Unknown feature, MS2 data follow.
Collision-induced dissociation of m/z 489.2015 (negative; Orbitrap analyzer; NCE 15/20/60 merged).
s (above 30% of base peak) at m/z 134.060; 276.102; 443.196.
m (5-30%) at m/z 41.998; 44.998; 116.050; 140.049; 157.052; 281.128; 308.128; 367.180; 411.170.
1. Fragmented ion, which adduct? [M+HCOO]-
2. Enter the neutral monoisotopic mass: 444.2049
3. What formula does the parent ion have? C28H29N2O6-
4. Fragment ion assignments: 443.196 C27H27N2O4-, 411.170 C26H23N2O3-, 308.128 C19H18NO3-, 276.102 C18H14NO2-, 140.049 C10H6N-, 134.060 C8H8NO-, 116.050 C8H6N-, 41.998 CNO-
5. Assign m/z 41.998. CNO-
6. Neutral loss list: CH2O2 (formic acid from the adduct) to 443.196
7. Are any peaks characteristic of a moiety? 41.998 = cyanate
8. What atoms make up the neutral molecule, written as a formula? C27H28N2O4
9. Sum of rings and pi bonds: 15
10. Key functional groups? ester; amide; methoxy; benzene ring
11. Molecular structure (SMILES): COC(=O)C(Cc1ccccc1)NC(=O)C(Cc1ccccc1)NC(=O)c1ccc(C)cc1
